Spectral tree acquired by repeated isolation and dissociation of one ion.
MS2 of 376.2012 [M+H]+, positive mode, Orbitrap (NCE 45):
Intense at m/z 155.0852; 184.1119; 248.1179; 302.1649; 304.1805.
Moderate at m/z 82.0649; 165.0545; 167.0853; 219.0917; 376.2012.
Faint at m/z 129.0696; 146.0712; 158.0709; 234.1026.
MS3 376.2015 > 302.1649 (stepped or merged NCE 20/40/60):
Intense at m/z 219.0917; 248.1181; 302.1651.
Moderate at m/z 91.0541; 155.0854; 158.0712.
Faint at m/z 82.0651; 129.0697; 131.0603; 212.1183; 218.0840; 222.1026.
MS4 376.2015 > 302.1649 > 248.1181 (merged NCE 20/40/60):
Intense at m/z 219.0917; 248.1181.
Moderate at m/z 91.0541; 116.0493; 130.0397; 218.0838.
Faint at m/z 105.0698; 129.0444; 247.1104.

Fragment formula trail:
C23H26N3O2+ -(C3H6O2)-> C20H20N3+ -(C4H6)-> C16H14N3+
Question: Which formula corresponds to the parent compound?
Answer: C23H25N3O2
Question: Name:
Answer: ethyl 4-(4-benzylpiperidin-1-yl)quinazoline-2-carboxylate
Question: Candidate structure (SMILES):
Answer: CCOC(=O)c1nc(N2CCC(Cc3ccccc3)CC2)c2ccccc2n1
